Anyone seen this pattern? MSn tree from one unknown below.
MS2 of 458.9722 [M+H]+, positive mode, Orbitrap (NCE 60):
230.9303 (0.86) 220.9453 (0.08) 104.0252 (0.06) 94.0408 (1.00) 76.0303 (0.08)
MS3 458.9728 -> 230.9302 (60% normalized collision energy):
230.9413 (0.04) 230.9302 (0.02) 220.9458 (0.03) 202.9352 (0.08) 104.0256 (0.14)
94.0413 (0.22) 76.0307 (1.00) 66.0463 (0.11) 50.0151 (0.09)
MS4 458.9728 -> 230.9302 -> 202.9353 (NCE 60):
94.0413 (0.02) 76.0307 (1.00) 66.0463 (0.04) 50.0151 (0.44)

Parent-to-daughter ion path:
C20H12IO5+ -(C13H8O4)-> C7H4IO+ -(CO)-> C6H4I+
formula	C20H11IO5
smiles	O=C(Oc1c(-c2ccco2)oc2ccccc2c1=O)c1ccccc1I
